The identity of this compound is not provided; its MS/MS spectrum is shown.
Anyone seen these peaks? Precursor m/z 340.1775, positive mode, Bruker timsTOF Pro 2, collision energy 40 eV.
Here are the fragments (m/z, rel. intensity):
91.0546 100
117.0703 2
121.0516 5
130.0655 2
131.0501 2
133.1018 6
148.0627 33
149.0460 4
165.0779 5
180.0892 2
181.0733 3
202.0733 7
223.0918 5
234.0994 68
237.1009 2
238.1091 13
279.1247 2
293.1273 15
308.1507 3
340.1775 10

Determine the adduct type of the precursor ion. [M+H]+
Which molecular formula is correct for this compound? C18H21N5O2
Predicted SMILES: CCC(Cc1ccccc1)c1nc(-c2cnc(COC)nc2N)no1
Any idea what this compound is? 2-(methoxymethyl)-5-[5-(1-phenylbutan-2-yl)-1,2,4-oxadiazol-3-yl]pyrimidin-4-amine
